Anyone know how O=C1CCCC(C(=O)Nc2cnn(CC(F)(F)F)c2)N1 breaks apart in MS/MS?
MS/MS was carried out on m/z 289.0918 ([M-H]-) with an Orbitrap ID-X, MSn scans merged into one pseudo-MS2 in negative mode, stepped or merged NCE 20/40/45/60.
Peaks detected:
289.0916;100 C11H12F3N4O2-
108.0203;31 C4H2N3O-
96.0454;5 C5H6NO-
41.9983;4 CNO-
97.0208;4
67.0298;3 C3H3N2-
179.0696;2
125.0156;2
